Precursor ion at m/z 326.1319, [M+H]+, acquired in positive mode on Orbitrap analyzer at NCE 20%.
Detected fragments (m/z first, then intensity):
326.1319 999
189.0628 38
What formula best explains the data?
C18H19N3OS
Candidate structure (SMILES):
O=C(Nc1ccc(-c2cn3ccsc3n2)cc1)C1CCCCC1
